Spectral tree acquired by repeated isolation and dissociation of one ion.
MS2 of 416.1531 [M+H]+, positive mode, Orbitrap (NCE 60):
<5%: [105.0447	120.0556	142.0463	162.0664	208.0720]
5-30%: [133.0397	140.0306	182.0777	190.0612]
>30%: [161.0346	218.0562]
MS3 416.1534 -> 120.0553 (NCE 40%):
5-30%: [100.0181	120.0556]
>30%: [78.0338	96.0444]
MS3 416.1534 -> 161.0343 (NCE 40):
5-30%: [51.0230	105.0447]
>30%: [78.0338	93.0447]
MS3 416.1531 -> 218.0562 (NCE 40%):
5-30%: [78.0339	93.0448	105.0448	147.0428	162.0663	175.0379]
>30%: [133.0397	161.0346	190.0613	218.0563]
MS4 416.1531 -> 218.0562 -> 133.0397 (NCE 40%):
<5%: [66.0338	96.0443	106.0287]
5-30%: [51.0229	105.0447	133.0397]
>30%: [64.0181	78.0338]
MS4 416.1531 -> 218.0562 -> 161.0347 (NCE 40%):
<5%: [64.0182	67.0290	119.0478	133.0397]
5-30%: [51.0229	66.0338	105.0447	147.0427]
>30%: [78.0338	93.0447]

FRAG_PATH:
C20H20F2N5O3+ -(C12H15F2N3O)-> C8H5N2O2+
C20H20F2N5O3+ -(C10H12F2N2)-> C10H8N3O3+ -(C2H3NO)-> C8H5N2O2+
1. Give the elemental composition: C20H19F2N5O3
2. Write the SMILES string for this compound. c1(F)ccc(N2CCC(NC(=O)c3cnc4c(c3)c(=O)n(C)c(=O)n4C)C2)c(F)c1
